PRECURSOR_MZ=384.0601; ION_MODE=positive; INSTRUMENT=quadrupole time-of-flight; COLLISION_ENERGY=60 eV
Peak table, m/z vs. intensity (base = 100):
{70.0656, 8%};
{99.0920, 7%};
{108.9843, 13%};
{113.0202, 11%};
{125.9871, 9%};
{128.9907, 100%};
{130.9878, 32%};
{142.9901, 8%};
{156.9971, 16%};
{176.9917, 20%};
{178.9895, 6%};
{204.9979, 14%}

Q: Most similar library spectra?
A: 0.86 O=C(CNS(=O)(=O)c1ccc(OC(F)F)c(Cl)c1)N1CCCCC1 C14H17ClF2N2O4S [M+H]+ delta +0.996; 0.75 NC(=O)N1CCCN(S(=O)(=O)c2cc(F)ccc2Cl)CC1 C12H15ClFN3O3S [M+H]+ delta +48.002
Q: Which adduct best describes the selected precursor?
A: [M+H]+
Q: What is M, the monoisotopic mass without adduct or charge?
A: 383.0518
Q: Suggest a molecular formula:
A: C13H16ClF2N3O4S
Q: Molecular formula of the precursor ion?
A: C13H17ClF2N3O4S+
Q: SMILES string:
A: NC(=O)N1CCCN(S(=O)(=O)c2ccc(OC(F)F)c(Cl)c2)CC1
